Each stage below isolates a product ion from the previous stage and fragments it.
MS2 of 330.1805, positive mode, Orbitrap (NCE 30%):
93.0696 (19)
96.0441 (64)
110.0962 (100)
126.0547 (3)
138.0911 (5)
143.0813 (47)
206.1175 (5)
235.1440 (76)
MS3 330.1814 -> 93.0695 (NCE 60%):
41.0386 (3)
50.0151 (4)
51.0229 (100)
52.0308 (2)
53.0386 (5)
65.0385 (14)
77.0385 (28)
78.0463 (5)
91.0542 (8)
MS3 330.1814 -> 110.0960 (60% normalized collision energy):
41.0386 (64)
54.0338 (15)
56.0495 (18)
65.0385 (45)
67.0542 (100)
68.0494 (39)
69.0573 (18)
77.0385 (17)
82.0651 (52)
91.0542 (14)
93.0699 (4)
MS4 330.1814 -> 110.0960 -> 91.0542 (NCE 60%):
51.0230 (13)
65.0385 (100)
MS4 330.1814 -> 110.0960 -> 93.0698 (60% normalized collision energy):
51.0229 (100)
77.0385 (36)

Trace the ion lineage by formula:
C18H24N3O3+ -(C11H15N3O3)-> C7H9+
C18H24N3O3+ -(C11H12N2O3)-> C7H12N+ -(H5N)-> C7H7+
C18H24N3O3+ -(C11H12N2O3)-> C7H12N+ -(H3N)-> C7H9+
- What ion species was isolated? [M+H]+
- What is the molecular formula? C18H23N3O3
- Structure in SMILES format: O=C1CCC(C(=O)N2C3CCC2CC(Oc2ccccn2)C3)CN1
